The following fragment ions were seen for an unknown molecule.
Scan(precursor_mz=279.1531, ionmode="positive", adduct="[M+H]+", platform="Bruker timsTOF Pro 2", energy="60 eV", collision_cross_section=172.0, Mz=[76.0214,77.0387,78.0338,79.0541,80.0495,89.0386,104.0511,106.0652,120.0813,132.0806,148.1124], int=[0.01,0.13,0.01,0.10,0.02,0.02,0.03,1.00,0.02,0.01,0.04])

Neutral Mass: 278.1453
Precursor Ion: C15H23N2OS+
Diagnostic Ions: 77.0387 = phenyl
Formula: C15H22N2OS
Groups: amide; aniline nitrogen; thioether; benzene ring
Smiles: CC(C)Nc1ccc(CC(=O)N2CCSCC2)cc1
